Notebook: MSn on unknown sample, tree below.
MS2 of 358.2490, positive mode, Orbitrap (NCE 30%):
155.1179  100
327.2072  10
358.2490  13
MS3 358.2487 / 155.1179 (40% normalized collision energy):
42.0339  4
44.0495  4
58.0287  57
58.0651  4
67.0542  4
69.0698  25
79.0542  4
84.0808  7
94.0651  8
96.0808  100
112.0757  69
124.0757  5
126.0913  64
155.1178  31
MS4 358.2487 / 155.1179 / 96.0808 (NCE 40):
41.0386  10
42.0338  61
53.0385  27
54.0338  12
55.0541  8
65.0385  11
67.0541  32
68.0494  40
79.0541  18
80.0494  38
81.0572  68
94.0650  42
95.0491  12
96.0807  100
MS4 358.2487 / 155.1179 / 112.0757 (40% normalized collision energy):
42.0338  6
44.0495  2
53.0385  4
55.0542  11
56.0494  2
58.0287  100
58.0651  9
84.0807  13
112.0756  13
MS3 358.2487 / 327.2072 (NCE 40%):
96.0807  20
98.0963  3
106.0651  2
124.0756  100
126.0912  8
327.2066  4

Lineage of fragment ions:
C21H32N3O2+, minus C13H17NO gives C8H15N2O+, minus C2H5NO gives C6H10N+
C21H32N3O2+, minus C13H17NO gives C8H15N2O+, minus C2H5N gives C6H10NO+
C21H32N3O2+, minus CH5N gives C20H27N2O2+
ADDUCT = [M+H]+
FORMULA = C21H31N3O2
SMILES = CNC(=O)C1CCN(CC(=O)N2CCC(Cc3ccccc3)CC2)CC1
